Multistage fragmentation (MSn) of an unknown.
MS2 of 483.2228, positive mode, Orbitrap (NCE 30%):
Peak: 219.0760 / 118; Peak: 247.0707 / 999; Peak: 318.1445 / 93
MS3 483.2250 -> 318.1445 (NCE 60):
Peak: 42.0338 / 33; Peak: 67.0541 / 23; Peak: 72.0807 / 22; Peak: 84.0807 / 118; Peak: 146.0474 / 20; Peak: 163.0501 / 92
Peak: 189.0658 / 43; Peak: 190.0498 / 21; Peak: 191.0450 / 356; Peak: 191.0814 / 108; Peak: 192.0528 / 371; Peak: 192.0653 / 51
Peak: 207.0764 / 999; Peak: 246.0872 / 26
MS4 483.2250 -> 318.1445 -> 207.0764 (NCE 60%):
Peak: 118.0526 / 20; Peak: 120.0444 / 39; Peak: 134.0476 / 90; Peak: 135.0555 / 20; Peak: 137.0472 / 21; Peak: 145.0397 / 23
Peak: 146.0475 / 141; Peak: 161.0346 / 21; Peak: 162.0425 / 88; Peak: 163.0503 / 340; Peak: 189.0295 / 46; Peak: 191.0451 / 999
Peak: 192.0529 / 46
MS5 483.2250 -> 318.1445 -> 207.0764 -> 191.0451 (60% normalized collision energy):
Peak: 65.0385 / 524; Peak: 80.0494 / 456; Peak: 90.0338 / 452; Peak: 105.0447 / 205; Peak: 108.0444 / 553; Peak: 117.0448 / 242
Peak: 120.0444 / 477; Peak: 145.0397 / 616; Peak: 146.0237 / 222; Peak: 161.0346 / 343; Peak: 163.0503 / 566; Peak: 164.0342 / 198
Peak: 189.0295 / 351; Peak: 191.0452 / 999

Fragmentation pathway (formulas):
C25H31N4O6+ -(C9H11NO2)-> C16H20N3O4+ -(C6H9NO)-> C10H11N2O3+ -(CH4)-> C9H7N2O3+
{"adduct": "[M+H]+", "formula": "C25H30N4O6", "class": "Carboxylic acids and derivatives / Amino acids, peptides, and analogues", "smiles": "COc1cc2ncn(CC(=O)NC(C(=O)NCCc3ccc(O)cc3)C(C)C)c(=O)c2cc1OC"}
